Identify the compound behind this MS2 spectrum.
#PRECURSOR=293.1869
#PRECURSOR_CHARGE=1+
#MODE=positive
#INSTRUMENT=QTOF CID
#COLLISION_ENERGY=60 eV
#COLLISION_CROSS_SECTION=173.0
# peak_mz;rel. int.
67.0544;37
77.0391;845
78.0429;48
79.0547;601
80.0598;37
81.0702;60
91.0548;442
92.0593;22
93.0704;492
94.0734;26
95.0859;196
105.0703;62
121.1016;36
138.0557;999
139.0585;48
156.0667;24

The [M+H]+ assignment implies a neutral mass of 293.1869 - 1.0073 = 292.1796 Da.
The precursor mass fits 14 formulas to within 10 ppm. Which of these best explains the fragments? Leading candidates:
C9H24N8OS +0.8 ppm, 63%
C16H24N2O3 +3.2 ppm, 97%
C14H26F2N2S +3.9 ppm, 38%
C14H21FN6 -5.3 ppm, 70%
C10H25N6O2P +6.7 ppm, 38%
Fragment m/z 138.0557 (C7H8NO2+) is derivable from C16H24N2O3 only; C14H21FN6 lacks the atoms for it.
Top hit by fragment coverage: C16H24N2O3 [+3.2 ppm, RDBE 6]
Interpreting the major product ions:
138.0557 C7H8NO2+, loss of C9H17NO
93.0704 C7H9+, loss of C9H16N2O3
91.0548 C7H7+, loss of C9H18N2O3
79.0547 C6H7+, loss of C10H18N2O3
77.0391 C6H5+, loss of C10H20N2O3
Annotation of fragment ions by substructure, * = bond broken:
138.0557 *C(=O)c1cc(C(C)C)on1
79.0547 *C1(*)CCCCC1
Candidate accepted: CC(C)c1cc(C(=O)NC2CCOC23CCCCC3)no1, C16H24N2O3.
